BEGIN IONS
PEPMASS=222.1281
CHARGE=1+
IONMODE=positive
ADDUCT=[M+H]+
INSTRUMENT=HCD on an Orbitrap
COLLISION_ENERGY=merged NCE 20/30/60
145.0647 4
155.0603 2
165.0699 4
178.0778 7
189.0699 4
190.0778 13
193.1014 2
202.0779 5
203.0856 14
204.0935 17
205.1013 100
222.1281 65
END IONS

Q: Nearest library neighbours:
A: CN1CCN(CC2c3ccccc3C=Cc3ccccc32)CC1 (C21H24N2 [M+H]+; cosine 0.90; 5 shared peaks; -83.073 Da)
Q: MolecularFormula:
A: C16H15N
Q: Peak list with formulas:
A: 205.1013 C16H13+, 204.0935 C16H12+, 190.0778 C15H10+, 189.0699 C15H9+, 178.0778 C14H10+
Q: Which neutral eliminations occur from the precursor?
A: H3N (ammonia) to 205.1013
Q: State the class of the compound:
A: Benzenoids / Dibenzocycloheptenes
Q: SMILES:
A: CC12NC(Cc3ccccc31)c1ccccc12
